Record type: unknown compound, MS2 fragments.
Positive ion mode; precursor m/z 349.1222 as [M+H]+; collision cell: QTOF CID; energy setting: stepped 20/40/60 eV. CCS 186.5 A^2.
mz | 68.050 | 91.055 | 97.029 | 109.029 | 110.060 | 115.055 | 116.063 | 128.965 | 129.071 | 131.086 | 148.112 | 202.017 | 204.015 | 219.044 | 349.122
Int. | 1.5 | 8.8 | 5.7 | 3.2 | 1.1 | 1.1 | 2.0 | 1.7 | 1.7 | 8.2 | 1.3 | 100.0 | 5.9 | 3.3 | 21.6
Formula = C17H20N2O4S
Smiles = CNS(=O)(=O)c1cc(C(=O)NCC2(c3ccccc3)CC2)c(C)o1
